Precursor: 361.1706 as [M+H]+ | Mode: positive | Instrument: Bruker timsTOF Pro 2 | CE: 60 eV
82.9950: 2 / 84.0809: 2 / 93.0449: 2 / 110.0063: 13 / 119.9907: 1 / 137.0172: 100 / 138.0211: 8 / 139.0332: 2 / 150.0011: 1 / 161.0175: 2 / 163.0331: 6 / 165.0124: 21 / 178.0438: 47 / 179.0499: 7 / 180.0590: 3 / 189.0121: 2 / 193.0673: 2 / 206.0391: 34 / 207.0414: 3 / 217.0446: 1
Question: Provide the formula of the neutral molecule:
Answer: C18H24N4O2S
Question: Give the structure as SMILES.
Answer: Cc1nc(N)c2c(C)c(C(=O)N3CCCC(OCC4CC4)C3)sc2n1
